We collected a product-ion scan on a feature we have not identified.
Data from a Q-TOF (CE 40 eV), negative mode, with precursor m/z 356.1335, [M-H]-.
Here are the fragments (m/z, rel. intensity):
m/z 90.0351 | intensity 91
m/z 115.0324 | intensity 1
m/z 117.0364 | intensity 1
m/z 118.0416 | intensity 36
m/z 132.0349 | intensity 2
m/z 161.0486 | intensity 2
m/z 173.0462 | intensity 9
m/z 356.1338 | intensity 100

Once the [M-H]- adduct is accounted for, M = 356.1335 + 1.0073 = 357.1408 Da.
Taking C18H17F2N5O from the 66 candidates at 10 ppm (+1.8 ppm error, RDBE 12).
Product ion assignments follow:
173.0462 C8H5N4O-, loss of C10H11F2N
90.0351 C6H4N-, loss of C12H12F2N4O
Structure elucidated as O=C(NCC1CCN(c2ccc(F)c(F)c2)C1)c1ccc2[nH]nnc2c1; its formula is C18H17F2N5O.
